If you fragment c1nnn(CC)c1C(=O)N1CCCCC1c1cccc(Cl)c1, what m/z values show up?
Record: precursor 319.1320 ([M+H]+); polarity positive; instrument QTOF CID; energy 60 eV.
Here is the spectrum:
125.016	999
115.055	549
116.062	538
129.070	240
151.032	202
117.060	174
128.062	150
142.078	137
CCS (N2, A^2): 173.6
